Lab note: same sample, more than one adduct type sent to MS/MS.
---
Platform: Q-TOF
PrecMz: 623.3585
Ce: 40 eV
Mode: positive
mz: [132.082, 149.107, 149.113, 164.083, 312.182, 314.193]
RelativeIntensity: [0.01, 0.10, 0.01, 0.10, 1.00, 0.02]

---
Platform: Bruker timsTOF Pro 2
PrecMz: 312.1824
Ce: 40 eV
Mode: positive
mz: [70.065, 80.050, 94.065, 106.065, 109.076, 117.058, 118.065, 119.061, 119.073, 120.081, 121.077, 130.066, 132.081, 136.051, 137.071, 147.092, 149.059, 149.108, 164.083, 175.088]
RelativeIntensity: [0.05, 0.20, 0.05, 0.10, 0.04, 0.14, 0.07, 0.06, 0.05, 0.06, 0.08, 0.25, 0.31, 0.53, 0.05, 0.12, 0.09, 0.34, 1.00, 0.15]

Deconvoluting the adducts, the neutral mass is 311.1756 from 623.3585 as [2M+H]+; 311.1751 from 312.1824 as [M+H]+.
Formula: C17H21N5O
Fragments: from the [2M+H]+ precursor, 312.182 C17H22N5O+, 164.083 C8H10N3O+, 149.107 C9H13N2+
Smiles: c1c(NC(=O)N2CCCC2c2cccnc2)c(C2CC2)nn1C
